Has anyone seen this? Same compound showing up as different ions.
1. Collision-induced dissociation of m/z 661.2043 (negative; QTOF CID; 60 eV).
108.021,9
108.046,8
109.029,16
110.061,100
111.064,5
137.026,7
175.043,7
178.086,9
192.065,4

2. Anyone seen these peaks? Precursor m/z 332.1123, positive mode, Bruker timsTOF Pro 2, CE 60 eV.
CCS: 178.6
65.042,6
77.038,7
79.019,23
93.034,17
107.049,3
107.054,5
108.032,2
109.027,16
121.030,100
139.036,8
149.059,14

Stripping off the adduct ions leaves 331.1058 from 661.2043 as [2M-H]-; 331.1050 from 332.1123 as [M+H]+.
Which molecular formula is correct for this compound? C17H17NO6
What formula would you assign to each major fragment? from the [2M-H]- precursor, 178.086 C10H12NO2-; 110.061 C6H8NO-; 109.029 C6H5O2-; 108.046 C6H6NO-; 108.021 C6H4O2-
Tentative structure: CC1Oc2ccccc2OC1C(=O)NCc1cc(C(=O)O)c(C)o1
